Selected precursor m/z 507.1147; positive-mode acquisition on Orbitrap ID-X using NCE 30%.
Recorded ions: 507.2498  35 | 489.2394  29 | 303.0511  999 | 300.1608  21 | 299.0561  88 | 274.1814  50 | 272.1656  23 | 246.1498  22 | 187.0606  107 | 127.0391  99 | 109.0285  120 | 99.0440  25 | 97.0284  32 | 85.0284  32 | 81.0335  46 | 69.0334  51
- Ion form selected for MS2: [M+H]+
- Computed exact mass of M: 506.1060
- Which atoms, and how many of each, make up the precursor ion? C23H23O13+
- Which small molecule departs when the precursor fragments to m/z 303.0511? C8H12O6
- Determine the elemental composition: C23H22O13
- From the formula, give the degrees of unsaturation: 13
- Biosynthetic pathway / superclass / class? Shikimates and Phenylpropanoids / Flavonoids / Flavonols
- Detected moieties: ester, phenol, alcohol, glycoside, benzene ring
- Canonical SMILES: CC(=O)OCC1OC(Oc2c(-c3ccc(O)c(O)c3)oc3cc(O)cc(O)c3c2=O)C(O)C(O)C1O
- List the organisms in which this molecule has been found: Morus alba, Consolida oliveriana, Morus indica, Morus bombycis, among others
